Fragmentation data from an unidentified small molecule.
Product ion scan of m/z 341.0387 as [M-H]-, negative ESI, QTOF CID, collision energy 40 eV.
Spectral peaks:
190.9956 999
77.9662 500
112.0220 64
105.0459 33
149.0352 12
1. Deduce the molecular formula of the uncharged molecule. C12H14N4O4S2
2. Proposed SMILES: CCc1ncc(S(=O)(=O)NC(Cc2ncccn2)C(=O)O)s1
3. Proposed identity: 2-(2-ethyl-1,3-thiazole-5-sulfonamido)-3-(pyrimidin-2-yl)propanoic acid
